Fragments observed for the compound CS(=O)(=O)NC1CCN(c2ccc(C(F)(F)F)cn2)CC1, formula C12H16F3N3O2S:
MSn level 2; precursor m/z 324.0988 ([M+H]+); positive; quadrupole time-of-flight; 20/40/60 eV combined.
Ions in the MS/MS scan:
m/z	126.016	131.061	146.022	148.037	173.033	175.049	187.049	200.058	201.064	213.064	227.080	229.095	324.099
I(rel)	3.8	2.2	29.0	4.5	2.4	100.0	3.6	2.5	24.3	2.4	2.5	47.9	71.1
ann	-	-	C6H3F3N+	C6H5F3N+	C7H4F3N2+	C7H6F3N2+	C8H6F3N2+	-	C9H8F3N2+	C10H8F3N2+	C11H10F3N2+	C11H12F3N2+	C12H17F3N3O2S+
Ion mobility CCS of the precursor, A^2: 162.8
